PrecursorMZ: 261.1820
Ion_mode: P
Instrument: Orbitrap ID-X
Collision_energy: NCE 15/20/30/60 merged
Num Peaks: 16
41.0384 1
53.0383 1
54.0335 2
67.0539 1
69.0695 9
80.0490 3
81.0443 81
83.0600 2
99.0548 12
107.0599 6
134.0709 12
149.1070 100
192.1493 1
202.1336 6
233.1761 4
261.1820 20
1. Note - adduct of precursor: [M+H]+
2. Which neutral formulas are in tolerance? C13H20N6 (-0.8 ppm), C15H23F3 (-1.8 ppm), C12H24N2O4 (+4.3 ppm)
3. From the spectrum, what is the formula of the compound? C13H20N6
4. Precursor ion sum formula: C13H21N6+
5. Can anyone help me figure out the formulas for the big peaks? 149.1070 C9H13N2+, 81.0443 C4H5N2+, 69.0695 C5H9+
6. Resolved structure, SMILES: CNCc1cn(Cc2ccn(C3CCCC3)n2)nn1
